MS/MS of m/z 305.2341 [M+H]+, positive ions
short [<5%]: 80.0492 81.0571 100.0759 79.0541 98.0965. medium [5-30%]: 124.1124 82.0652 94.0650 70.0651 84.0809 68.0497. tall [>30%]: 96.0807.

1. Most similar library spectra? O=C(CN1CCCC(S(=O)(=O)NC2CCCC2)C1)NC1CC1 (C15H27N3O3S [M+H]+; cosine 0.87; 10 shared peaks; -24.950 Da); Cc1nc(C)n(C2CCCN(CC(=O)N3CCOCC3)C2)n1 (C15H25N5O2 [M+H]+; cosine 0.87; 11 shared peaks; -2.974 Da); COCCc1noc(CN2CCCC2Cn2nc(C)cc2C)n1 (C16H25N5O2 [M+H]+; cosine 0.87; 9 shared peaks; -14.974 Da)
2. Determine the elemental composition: C17H28N4O
3. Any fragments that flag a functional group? 84.0809 = tetrahydropyridinium (piperidine type)
4. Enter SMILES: Cc1nccn1CCCN1CCCC(N2CCCCC2=O)C1
5. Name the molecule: 1'-[3-(2-methyl-1H-imidazol-1-yl)propyl]-[1,3'-bipiperidin]-2-one
6. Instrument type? Bruker timsTOF Pro 2
7. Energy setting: 60 eV
8. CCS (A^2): 167.3
